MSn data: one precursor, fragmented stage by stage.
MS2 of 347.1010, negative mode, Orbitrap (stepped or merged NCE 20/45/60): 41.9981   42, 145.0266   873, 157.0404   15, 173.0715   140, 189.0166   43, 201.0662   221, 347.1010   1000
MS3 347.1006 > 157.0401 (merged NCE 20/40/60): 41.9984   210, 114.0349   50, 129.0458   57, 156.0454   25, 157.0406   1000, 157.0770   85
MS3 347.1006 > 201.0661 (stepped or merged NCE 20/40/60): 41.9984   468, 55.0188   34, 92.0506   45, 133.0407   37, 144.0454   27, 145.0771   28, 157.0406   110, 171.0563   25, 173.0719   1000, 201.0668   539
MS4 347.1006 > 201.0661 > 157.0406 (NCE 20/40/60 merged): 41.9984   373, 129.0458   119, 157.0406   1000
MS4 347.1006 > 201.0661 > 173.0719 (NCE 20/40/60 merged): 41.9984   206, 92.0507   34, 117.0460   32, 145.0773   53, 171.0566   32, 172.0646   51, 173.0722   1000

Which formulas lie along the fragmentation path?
C18H14F3N2O2- -(C9H9F3O)-> C9H5N2O-
C18H14F3N2O2- -(C7H5F3)-> C11H9N2O2- -(C2H4O)-> C9H5N2O-
C18H14F3N2O2- -(C7H5F3)-> C11H9N2O2- -(CO)-> C10H9N2O-
ADDUCT: [M-H]-
FORMULA: C18H15F3N2O2
SMILES: O=C(Nc1cccc(N2CCCC2=O)c1)c1ccc(C(F)(F)F)cc1
